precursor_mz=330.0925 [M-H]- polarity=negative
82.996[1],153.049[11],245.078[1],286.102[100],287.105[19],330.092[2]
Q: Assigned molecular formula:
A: C16H17N3O3S
Q: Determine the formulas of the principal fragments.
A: 286.102 C15H16N3OS-; 153.049 C7H9N2S-
Q: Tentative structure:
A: Cc1cnc(C(=O)N2CCCC2c2nc(C(=O)O)cs2)c(C)c1
Q: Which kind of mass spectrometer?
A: Bruker timsTOF Pro 2
Q: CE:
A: 20/40/60 eV combined
Q: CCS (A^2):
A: 175.5
